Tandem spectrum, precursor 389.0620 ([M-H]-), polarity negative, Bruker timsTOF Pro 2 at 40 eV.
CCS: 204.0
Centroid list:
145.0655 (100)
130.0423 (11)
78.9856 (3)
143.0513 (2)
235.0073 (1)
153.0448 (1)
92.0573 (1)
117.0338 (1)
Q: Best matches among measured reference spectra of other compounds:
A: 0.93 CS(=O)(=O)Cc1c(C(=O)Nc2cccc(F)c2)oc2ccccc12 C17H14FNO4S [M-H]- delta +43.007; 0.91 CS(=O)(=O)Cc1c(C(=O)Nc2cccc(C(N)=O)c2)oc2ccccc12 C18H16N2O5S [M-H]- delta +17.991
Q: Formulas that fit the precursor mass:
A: C17H13F2N4O3P (-0.1 ppm), C18H15FN2O5S (+1.8 ppm), C15H22ClF3O2S2 (-2.3 ppm); 213 CHNOPSFCl formulas within 10 ppm
Q: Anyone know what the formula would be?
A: C18H15FN2O5S
Q: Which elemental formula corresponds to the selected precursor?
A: C18H14FN2O5S-
Q: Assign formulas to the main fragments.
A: 130.0423 C9H6O-; 78.9856 CH3O2S-
Q: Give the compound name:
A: N-(3-carbamoyl-4-fluorophenyl)-3-(methanesulfonylmethyl)-1-benzofuran-2-carboxamide
Q: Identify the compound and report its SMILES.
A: CS(=O)(=O)Cc1c(C(=O)Nc2ccc(F)c(C(N)=O)c2)oc2ccccc12
